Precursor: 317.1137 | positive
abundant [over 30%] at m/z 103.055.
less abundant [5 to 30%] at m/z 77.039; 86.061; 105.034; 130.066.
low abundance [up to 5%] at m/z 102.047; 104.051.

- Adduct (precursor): [M+H]+
- Possible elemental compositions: C16H16N2O5 (+1.6 ppm), C12H23F2O3PS (-3.0 ppm), C17H17FN2OS (+5.9 ppm); 58 CHNOPSFCl formulas within 10 ppm
- Give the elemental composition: C16H16N2O5
- Notable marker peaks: 77.039 = phenyl
- Any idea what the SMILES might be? C(C(=O)N1CCOC(C(=O)O)C1)c1coc(-c2ccccc2)n1
- Instrument: Bruker timsTOF Pro 2
- Energy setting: 60 eV
- CCS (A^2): 170.6
